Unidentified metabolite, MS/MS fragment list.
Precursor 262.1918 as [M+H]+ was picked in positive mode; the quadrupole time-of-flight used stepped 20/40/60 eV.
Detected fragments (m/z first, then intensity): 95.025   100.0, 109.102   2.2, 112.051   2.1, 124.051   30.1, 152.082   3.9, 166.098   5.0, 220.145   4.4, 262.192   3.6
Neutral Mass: 261.1841
Precursor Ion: C15H24N3O+
Fragments: 166.098 C8H12N3O+, 124.051 C5H6N3O+, 95.025 C4H3N2O+
Formula: C15H23N3O
Rdbe: 6
Groups: amide, pyrazole
Smiles: CC(C)n1nccc1C(=O)N1CC(C)(C)C1C1CC1
Name: 5-(2-cyclopropyl-3,3-dimethylazetidine-1-carbonyl)-1-(propan-2-yl)-1H-pyrazole
